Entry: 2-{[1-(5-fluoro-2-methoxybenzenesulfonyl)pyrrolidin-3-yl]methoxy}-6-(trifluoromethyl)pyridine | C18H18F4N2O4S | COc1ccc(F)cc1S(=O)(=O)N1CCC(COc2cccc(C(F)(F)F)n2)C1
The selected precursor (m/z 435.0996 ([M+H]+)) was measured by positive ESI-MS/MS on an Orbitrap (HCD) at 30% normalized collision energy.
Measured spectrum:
67.054 [0.11] (C5H7+), 81.033 [0.06] (C5H5O+), 83.073 [0.12] (C5H9N+), 97.044 [0.04] (C6H6F+), 98.060 [0.09] (C5H8NO+), 105.069 [0.06], 189.002 [0.14] (C7H6FO3S+), 207.012 [0.62], 218.028 [1.00] (C8H9FNO3S+), 225.024 [0.04], 272.075 [0.34] (C12H15FNO3S+)
